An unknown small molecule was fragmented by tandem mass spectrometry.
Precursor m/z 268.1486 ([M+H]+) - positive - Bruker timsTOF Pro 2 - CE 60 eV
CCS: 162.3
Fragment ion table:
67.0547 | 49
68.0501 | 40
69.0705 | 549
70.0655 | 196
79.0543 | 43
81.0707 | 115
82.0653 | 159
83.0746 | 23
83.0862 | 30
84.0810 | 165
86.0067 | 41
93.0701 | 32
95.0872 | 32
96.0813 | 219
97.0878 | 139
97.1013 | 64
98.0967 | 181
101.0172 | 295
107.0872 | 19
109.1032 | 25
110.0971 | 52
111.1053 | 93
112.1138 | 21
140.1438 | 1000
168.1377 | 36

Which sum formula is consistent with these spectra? C13H21N3OS. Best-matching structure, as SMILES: CCC1(C)CCCN(CC(=O)Nc2nccs2)C1.
